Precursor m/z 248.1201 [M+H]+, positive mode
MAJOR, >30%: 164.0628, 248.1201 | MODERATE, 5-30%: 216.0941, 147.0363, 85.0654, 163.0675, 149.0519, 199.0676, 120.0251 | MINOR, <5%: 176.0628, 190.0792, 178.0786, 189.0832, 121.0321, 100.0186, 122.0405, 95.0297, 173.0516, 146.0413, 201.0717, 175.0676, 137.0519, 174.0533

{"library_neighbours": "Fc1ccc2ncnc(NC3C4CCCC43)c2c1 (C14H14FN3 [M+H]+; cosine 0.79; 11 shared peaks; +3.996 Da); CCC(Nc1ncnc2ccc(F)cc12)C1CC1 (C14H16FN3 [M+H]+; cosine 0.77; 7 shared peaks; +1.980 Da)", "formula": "C13H14FN3O", "fragments": "216.0941 C12H11FN3+; 164.0628 C8H7FN3+; 147.0363 C8H4FN2+", "smiles": "c12cc(F)ccc1ncnc2NC1CC1(C)OC", "name": "rac-6-fluoro-N-[(1R,2S)-2-methoxy-2-methylcyclopropyl]quinazolin-4-amine", "instrument": "Bruker timsTOF Pro 2", "collision_energy": "20/40/60 eV combined"}
